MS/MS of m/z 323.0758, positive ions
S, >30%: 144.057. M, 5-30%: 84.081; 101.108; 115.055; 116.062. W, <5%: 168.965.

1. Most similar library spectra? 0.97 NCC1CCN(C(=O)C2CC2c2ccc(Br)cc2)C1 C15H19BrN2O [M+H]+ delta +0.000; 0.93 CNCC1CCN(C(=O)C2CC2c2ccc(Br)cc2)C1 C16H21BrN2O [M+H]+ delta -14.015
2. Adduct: [M+H]+
3. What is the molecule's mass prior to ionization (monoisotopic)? 322.0681
4. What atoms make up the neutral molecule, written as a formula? C15H19BrN2O
5. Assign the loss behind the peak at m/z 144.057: C5H12BrN2
6. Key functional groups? amide, primary amine, benzene ring, pyrrolidine, aryl bromide
7. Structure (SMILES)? NCC1CCN(C(=O)C2CC2c2cccc(Br)c2)C1
8. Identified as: 1-{1-[2-(3-bromophenyl)cyclopropanecarbonyl]pyrrolidin-3-yl}methanamine
9. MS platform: Bruker timsTOF Pro 2
10. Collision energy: 40 eV
11. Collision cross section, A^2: 175.6
